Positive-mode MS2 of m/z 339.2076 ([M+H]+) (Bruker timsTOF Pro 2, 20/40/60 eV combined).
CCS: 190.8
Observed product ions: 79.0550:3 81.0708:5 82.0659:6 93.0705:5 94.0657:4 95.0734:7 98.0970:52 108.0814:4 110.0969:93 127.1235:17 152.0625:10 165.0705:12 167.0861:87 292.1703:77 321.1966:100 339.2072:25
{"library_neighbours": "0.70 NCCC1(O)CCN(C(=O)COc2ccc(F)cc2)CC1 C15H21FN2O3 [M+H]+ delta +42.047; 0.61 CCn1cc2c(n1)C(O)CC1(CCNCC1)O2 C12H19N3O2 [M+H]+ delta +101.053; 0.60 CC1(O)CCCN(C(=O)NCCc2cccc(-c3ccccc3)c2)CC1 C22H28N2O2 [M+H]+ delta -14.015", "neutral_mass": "338.1994", "candidate_formulas": "C15H32Cl2N4 (-0.2 ppm), C21H26N2O2 (+2.6 ppm), C13H30N4O4S (+4.6 ppm); 30 CHNOPSFCl formulas within 10 ppm", "formula": "C21H26N2O2", "fragments": "321.1966 C21H25N2O+; 167.0861 C13H11+; 110.0969 C7H12N+", "neutral_losses": "H2O (water) to 321.1966", "rdbe": "10", "groups": "amide; alcohol; secondary amine; benzene ring; piperidine", "smiles": "CC(NC(=O)Cc1ccc(-c2ccccc2)cc1)C1(O)CCNCC1"}
